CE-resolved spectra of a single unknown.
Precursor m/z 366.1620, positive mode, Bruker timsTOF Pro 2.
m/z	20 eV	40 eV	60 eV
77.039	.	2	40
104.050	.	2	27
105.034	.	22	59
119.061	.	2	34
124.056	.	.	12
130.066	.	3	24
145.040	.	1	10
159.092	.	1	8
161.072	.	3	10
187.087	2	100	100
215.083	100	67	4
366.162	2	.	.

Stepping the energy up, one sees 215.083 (C12H11N2O2+) lose its lead to 187.087 (C11H11N2O+).
Adduct	[M+H]+
Fragments	215.083 C12H11N2O2+; 187.087 C11H11N2O+; 124.056 C7H7FN+; 119.061 C7H7N2+; 77.039 C6H5+
Formula	C21H20FN3O2
Smiles	O=C(CCCc1nnc(-c2ccccc2)o1)N1CCCc2ccc(F)cc21
Name	1-(7-fluoro-1,2,3,4-tetrahydroquinolin-1-yl)-4-(5-phenyl-1,3,4-oxadiazol-2-yl)butan-1-one
